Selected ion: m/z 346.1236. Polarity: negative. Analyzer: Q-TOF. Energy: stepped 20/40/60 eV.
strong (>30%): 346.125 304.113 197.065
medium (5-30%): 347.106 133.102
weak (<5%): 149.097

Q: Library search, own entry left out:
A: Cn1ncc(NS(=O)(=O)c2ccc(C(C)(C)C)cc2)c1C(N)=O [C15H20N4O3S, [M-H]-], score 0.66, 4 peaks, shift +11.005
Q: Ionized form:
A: [M-H]-
Q: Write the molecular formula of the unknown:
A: C17H21N3O3S
Q: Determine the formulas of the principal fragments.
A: 304.113 C15H18N3O2S-; 197.065 C10H13O2S-; 133.102 C10H13-
Q: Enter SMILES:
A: CC(=O)Nc1ncccc1NS(=O)(=O)c1ccc(CC(C)C)cc1
